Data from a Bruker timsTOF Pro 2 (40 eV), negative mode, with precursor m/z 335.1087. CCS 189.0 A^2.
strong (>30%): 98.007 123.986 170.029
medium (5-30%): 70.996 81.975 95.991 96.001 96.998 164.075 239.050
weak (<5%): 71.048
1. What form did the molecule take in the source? [M-H]-
2. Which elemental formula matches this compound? C16H20N2O4S
3. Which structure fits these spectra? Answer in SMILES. CCOC(=O)c1sc(C(C)NC(=O)c2ccc(CC)o2)nc1C
